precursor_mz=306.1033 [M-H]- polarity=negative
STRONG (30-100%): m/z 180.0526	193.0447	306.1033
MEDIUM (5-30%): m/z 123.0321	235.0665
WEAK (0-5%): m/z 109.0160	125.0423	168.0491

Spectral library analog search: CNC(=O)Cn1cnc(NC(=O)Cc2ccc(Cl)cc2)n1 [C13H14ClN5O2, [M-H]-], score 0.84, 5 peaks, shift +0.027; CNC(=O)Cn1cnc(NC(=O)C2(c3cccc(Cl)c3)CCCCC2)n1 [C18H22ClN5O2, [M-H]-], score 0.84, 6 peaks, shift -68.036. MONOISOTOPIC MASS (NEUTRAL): 307.1103. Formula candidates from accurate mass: C7H16F3N5O5 (+0.7 ppm), C13H17N5O2S (+0.9 ppm), C9H20ClF2N3O4 (-1.5 ppm), C15H18ClN3O2 (+5.9 ppm), C7H17ClF3N7O (-9.6 ppm); 39 CHNOPSFCl formulas within 10 ppm. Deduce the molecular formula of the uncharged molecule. C13H17N5O2S. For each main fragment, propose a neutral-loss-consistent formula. 235.0665 C10H11N4OS-; 180.0526 C6H6N5O2-; 125.0423 C7H9S-; 123.0321 C4H3N4O-. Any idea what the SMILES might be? c1cc(C(C)C)sc1C(=O)Nc1ncn(CC(=O)NC)n1. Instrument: Bruker timsTOF Pro 2. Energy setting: 20 eV. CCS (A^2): 178.2.
